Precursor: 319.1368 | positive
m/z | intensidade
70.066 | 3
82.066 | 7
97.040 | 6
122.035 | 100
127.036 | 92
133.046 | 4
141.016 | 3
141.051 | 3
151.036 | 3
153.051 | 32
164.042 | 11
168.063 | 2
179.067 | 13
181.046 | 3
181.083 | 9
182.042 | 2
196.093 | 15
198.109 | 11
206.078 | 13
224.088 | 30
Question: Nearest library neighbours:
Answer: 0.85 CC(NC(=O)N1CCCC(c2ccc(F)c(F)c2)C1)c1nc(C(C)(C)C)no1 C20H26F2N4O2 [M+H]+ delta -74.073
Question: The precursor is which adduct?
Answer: [M+H]+
Question: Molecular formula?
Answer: C16H16F2N4O
Question: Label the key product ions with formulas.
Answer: 224.088 C12H12F2NO+, 196.093 C11H12F2N+, 153.051 C9H7F2+, 127.036 C7H5F2+, 122.035 C5H4N3O+
Question: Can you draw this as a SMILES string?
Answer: O=C(Nc1ccnnc1)N1CCCC(c2ccc(F)c(F)c2)C1
Question: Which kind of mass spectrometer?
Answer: Bruker timsTOF Pro 2
Question: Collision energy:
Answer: 40 eV
Question: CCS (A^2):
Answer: 171.0
